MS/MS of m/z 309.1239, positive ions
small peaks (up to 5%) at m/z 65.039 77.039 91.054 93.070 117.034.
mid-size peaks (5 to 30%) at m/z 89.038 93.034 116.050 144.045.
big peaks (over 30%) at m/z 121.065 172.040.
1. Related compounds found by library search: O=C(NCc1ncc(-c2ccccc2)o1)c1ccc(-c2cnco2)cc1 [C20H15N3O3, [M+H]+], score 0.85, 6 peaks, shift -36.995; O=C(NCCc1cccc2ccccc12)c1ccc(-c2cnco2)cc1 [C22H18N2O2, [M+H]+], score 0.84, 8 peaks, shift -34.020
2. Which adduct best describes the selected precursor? [M+H-CH3OH]+
3. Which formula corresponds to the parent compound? C19H20N2O4
4. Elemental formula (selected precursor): C18H17N2O3+
5. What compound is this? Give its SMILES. COC(=O)C1C2CCC(C2)C1NC(=O)c1ccc(-c2cnco2)cc1
6. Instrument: Bruker timsTOF Pro 2
7. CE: 40 eV
8. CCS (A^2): 173.3
